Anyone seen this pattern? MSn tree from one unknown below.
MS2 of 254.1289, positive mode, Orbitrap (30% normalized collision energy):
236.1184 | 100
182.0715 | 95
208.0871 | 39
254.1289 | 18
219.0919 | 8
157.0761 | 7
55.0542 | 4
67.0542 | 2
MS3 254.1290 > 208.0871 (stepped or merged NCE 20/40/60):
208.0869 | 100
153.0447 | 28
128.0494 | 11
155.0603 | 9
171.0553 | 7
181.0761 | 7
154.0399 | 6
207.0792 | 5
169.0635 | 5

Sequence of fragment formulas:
C15H16N3O+ -(C2H6O)-> C13H10N3+
Adduct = [M+H]+
Formula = C15H15N3O
Smiles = N#Cc1cc2ccccc2nc1N1CCC(O)CC1
